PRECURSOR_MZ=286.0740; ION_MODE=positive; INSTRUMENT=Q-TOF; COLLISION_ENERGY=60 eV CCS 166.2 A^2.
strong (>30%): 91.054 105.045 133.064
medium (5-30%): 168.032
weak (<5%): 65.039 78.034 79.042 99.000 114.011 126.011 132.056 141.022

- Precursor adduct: [M+H]+
- Calculate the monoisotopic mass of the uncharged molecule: 285.0669
- formula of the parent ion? C15H13ClN3O+
- MS2 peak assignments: 168.032 C7H7ClN3+; 132.056 C7H6N3+; 91.054 C7H7+
- Identify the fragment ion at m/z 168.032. C7H7ClN3+
- Determine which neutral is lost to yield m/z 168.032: C8H6O
- Identify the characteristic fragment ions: 91.054 = benzyl/tropylium
- Assigned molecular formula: C15H12ClN3O
- What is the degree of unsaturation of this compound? 11
- Substructure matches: amide, benzene ring, imidazole, aryl chloride
- Connectivity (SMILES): O=C(Cc1ccccc1)Nc1nc2c(Cl)cccc2[nH]1
